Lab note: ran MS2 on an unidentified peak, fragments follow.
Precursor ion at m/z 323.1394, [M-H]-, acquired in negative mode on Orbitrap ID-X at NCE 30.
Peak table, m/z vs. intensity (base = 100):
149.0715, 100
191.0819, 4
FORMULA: C19H20N2O3
RDBE: 11
GROUPS: amide; benzene ring
SMILES: CNC(=O)c1cccc(NC(=O)CC2OCCc3ccccc32)c1
